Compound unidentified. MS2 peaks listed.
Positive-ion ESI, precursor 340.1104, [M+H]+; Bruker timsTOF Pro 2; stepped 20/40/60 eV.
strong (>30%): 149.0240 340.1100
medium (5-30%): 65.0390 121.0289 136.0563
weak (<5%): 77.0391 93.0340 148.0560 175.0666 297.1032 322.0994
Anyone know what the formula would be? C18H14FN3O3. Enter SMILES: Cc1c(NC(=O)c2cccc3c2OCO3)cnn1-c1ccccc1F. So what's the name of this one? N-[1-(2-fluorophenyl)-5-methyl-1H-pyrazol-4-yl]-1,3-dioxaindane-4-carboxamide.
